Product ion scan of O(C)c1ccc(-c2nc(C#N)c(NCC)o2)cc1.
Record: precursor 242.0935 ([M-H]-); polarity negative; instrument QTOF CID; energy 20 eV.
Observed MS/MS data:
|ProductMz|int|assignment|
|:-:|:-:|:-:|
|198.031|19|C10H4N3O2-|
|213.054|100|C11H7N3O2-|
|227.070|10|C12H9N3O2-|
